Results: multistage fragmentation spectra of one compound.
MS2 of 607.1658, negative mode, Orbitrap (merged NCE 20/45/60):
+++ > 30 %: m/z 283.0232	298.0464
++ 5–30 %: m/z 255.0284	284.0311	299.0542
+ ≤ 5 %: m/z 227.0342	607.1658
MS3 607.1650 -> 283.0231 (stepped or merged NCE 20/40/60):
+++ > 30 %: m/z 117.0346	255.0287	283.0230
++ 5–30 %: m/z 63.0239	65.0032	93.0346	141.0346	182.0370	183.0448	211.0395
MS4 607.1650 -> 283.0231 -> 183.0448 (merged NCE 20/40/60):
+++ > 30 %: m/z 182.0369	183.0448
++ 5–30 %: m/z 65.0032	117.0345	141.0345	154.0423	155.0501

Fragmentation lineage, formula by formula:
C28H31O15- -(C13H24O9)-> C15H7O6-
adduct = [M-H]-
formula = C28H32O15
np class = Shikimates and Phenylpropanoids; Flavonoids
smiles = COc1ccc(-c2oc3cc(OC4OC(C)C(O)C(O)C4O)cc(O)c3c(=O)c2OC2OC(CO)C(O)C(O)C2O)cc1
